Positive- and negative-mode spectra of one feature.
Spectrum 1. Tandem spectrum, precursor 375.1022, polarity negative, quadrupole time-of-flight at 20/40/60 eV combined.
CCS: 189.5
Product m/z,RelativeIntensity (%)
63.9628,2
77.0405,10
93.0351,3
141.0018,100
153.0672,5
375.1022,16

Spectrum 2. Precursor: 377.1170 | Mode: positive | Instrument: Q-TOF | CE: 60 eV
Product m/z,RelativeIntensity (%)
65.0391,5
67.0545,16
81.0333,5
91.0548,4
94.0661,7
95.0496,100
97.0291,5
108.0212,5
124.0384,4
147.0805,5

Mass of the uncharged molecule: 376.1095 from 375.1022 as [M-H]-, 376.1097 from 377.1170 as [M+H]+.
- What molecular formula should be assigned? C18H20N2O5S
- MS2 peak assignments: from the [M-H]- precursor, 153.0672 C7H9N2O2-; 141.0018 C6H5O2S-; 77.0405 C6H5-
- Record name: 5-[(benzenesulfonyl)methyl]-N-(2-carbamoylcyclopentyl)furan-2-carboxamide
- In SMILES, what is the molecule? NC(=O)C1CCCC1NC(=O)c1ccc(CS(=O)(=O)c2ccccc2)o1
